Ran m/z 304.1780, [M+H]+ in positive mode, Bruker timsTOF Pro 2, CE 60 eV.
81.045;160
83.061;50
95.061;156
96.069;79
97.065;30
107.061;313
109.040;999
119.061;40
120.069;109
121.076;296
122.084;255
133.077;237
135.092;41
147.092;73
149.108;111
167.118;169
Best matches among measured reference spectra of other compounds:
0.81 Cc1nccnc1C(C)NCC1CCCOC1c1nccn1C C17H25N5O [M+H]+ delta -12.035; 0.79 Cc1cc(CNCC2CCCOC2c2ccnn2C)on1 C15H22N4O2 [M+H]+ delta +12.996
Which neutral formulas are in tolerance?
C10H24F3N5S (+0.9 ppm), C15H21N5O2 (+4.0 ppm), C12H25ClF3N3 (+6.0 ppm), C10H22ClN9 (+6.8 ppm), C14H25NO6 (+8.4 ppm); 16 CHNOPSFCl formulas within 10 ppm
Empirical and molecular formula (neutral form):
C15H21N5O2
How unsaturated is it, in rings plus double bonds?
8
Write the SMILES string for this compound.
Cc1nc(C(=O)NCC2CCCOC2c2nccn2C)c[nH]1
